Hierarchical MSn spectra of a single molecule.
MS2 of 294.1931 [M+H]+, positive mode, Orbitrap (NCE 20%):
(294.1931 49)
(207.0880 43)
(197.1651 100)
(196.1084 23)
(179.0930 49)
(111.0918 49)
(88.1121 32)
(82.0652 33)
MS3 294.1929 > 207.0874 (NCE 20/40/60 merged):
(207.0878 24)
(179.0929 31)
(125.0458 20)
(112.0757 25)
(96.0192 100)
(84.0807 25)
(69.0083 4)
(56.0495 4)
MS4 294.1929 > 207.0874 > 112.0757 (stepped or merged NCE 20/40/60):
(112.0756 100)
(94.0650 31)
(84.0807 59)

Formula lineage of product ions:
C14H24N5O2+ -(C5H13N)-> C9H11N4O2+ -(C3HN3O)-> C6H10NO+
Question: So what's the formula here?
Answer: C14H23N5O2
Question: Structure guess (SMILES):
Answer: CC(C)C(C)NC(=O)C1CCN(C(=O)c2cn[nH]n2)CC1
